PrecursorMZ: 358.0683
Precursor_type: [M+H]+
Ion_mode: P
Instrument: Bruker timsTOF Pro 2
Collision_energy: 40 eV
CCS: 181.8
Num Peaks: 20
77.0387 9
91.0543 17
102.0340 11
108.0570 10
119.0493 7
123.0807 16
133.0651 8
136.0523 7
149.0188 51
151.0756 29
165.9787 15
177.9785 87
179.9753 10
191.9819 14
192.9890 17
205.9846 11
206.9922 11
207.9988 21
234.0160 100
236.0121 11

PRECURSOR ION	C17H16N3O2S2+
FORMULA	C17H15N3O2S2
RDBE	12
GROUPS	methoxy; thioether; benzene ring; thiazole
SMILES	COc1cccc(OCCSc2nnc3sc4ccccc4n23)c1
